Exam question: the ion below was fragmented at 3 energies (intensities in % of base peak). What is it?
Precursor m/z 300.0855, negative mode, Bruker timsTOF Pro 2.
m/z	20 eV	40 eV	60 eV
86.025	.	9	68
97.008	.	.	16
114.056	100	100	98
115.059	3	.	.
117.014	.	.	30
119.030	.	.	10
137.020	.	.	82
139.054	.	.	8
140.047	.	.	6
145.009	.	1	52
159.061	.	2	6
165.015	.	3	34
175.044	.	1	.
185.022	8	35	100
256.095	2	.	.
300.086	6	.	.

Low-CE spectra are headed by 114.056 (C5H8NO2-); high-CE spectra are headed by 185.022 (C9H4F3O-).
ADDUCT: [M-H]-
FRAGMENTS: 185.022 C9H4F3O-, 145.009 C9H2FO-, 137.020 C8H3F2-, 117.014 C8H2F-, 114.056 C5H8NO2-, 97.008 C8H-, 86.025 C3H4NO2-
FORMULA: C14H14F3NO3
SMILES: O=C(O)CN(C(=O)Cc1ccccc1C(F)(F)F)C1CC1
